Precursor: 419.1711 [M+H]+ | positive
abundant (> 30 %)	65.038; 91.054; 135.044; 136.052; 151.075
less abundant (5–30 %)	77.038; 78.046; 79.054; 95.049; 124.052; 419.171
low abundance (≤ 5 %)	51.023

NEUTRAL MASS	418.1641
CANDIDATE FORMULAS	C23H22N4O4 (-0.7 ppm), C17H27ClF4N2O3 (-1.9 ppm), C17H31N4O2PS2 (+2.9 ppm), C17H33Cl2FN2O2S (+3.4 ppm); 78 CHNOPSFCl formulas within 5 ppm
FORMULA	C23H22N4O4
FRAGMENTS	151.075 C9H11O2+; 135.044 C8H7O2+; 95.049 C6H7O+; 91.054 C7H7+; 79.054 C6H7+; 78.046 C6H6+; 77.038 C6H5+; 65.038 C5H5+
SMILES	C(Nc1ncccc1-c1nnc(-c2ccc(OC)cc2)o1)c1cccc(OC)c1OC
NAME	N-[(2,3-DIMETHOXYPHENYL)METHYL]-3-[5-(4-METHOXYPHENYL)-1,3,4-OXADIAZOL-2-YL]PYRIDIN-2-AMINE
INSTRUMENT	Orbitrap ID-X, MSn scans merged into one pseudo-MS2
COLLISION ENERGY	stepped or merged NCE 20/30/40/60
